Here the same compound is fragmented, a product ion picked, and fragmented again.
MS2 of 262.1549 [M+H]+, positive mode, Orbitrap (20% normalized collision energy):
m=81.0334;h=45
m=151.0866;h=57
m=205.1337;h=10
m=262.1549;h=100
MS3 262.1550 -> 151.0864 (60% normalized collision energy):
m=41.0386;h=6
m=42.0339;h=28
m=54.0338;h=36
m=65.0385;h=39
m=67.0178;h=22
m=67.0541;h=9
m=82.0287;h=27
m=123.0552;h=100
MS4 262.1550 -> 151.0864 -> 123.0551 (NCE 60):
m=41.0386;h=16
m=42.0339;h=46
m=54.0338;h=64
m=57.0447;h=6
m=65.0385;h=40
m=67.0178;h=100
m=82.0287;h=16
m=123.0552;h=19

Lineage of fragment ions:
C14H20N3O2+ -(C6H9NO)-> C8H11N2O+ -(C2H4)-> C6H7N2O+
What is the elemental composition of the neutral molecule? C14H19N3O2. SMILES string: CCn1nc(C)c(C(=O)N(C)Cc2ccoc2)c1C.
